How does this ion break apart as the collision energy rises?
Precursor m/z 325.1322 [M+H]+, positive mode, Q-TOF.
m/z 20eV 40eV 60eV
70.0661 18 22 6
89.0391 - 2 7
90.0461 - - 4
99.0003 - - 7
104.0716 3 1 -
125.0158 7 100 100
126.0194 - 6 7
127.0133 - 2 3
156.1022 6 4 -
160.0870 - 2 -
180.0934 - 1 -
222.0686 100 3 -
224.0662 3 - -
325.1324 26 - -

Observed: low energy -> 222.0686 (C12H13ClNO+) base peak; high energy -> 125.0158 (C7H6Cl+) base peak.
- MS2 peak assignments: 222.0686 C12H13ClNO+, 125.0158 C7H6Cl+, 70.0661 C4H8N+
- What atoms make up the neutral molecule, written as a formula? C16H21ClN2O3
- Structure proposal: CCN(CC(=O)O)C1CC(NC(=O)Cc2ccccc2Cl)C1
